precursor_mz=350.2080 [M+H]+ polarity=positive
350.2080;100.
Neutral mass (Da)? 349.2015. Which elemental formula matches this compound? C19H23N7. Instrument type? Orbitrap ID-X. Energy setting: NCE 20.
